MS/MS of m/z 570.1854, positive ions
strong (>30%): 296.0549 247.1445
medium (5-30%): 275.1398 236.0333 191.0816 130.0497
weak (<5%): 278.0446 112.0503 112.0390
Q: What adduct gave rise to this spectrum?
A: [M+H]+
Q: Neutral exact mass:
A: 569.1785
Q: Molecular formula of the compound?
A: C26H27F4N3O7
Q: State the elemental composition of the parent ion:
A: C26H28F4N3O7+
Q: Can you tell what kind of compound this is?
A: Hybrid peptides
Q: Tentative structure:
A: CC(NC(=O)C(=O)Nc1ccccc1C(C)(C)C)C(=O)NC(CC(=O)O)C(=O)COc1c(F)c(F)cc(F)c1F
Q: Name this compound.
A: Emricasan
Q: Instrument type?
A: Orbitrap ID-X
Q: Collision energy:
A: 20% (normalized)
